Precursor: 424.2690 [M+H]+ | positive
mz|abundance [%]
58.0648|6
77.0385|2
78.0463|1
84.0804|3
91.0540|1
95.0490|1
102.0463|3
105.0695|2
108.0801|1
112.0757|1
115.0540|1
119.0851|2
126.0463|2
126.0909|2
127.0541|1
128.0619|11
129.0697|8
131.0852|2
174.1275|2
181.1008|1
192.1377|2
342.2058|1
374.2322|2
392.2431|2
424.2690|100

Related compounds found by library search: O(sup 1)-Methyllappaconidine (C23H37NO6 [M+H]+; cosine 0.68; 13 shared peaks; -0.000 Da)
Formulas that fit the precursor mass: C23H37NO6 (-0.9 ppm), C19H33F4N5O (-0.9 ppm), C16H37N7O4S (-2.5 ppm), C16H34FN7O5 (+2.8 ppm); 20 CHNOPSFCl formulas within 5 ppm
Elemental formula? C23H37NO6
Write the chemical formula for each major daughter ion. 129.0697 C10H9+, 128.0619 C10H8+, 84.0804 C5H10N+, 58.0648 C3H8N+
Class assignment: Lipids and lipid-like molecules / Prenol lipids
Structural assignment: CCN1CC2(O)CCC(OC)C34C1C(CC23)C1(O)CC(OC)C2CC4C1(O)C2OC
Which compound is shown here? Lappaconine
Reported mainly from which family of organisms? Ranunculaceae
Instrument: Orbitrap ID-X, MSn scans merged into one pseudo-MS2
Collision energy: stepped or merged NCE 20/40/60
